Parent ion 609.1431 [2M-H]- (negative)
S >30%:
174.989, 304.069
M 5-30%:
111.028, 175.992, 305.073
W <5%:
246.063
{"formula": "C12H19NO4S2", "smiles": "Cc1cc(S(=O)(=O)N(CC(=O)O)CC(C)C)c(C)s1", "name": "2-[N-(2-methylpropyl)-2,5-dimethylthiophene-3-sulfonamido]acetic acid", "instrument": "Bruker timsTOF Pro 2", "collision_energy": "stepped 20/40/60 eV", "ccs": "232.4"}
